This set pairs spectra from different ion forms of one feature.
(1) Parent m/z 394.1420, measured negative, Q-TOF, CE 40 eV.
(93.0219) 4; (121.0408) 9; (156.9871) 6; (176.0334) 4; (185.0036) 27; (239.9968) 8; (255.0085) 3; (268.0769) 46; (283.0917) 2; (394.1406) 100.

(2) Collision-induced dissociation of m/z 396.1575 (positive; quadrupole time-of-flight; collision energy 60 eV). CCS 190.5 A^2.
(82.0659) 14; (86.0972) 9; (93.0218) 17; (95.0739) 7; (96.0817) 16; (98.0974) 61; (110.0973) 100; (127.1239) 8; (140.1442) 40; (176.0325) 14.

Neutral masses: 395.1493 from 394.1420 as [M-H]-; 395.1502 from 396.1575 as [M+H]+.
Empirical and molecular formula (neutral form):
C16H24F3N3O3S
Major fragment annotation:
from the [M-H]- precursor, 268.0769 C11H14N3O3S-, 239.9968 C7H5F3NO3S-, 176.0334 C7H5F3NO-, 93.0219 C5H3NO-
Structure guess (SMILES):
CCCN1CCC(CNS(=O)(=O)c2ccc(OCC(F)(F)F)nc2)CC1
